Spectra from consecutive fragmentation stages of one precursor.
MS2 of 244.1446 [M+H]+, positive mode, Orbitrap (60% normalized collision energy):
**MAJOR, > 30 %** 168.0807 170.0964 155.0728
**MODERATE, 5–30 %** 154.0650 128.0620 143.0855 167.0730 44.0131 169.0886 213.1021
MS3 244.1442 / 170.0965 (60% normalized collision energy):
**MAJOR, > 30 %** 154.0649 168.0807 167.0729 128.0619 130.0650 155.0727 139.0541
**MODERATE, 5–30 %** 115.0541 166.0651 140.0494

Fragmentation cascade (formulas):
C14H18N3O+, minus C2H6N2O gives C12H12N+
Question: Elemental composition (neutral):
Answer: C14H17N3O
Question: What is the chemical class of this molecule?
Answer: Organoheterocyclic compounds > Indoles and derivatives > Carbazoles
Question: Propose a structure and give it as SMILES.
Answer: C1c2c([nH]c3ccc(C(N)=O)cc23)CCC1NC
Question: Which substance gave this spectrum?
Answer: Frovatriptan
